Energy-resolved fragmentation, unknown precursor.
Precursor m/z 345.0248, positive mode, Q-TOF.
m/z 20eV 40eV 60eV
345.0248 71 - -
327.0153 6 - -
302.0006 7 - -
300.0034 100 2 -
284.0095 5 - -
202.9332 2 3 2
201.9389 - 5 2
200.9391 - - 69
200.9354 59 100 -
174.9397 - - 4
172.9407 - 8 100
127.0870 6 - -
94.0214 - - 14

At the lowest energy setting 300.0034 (C12H12BrFNO2+) is the base peak; at the highest, 172.9407 (C6H3BrF+) is.
1. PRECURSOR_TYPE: [M+H]+
2. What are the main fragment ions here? 300.0034 C12H12BrFNO2+; 200.9354 C7H3BrFO+; 172.9407 C6H3BrF+; 94.0214 C6H3F+
3. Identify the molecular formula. C13H14BrFN2O3
4. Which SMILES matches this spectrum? NC(=O)C1(O)CCCN(C(=O)c2cc(F)ccc2Br)C1
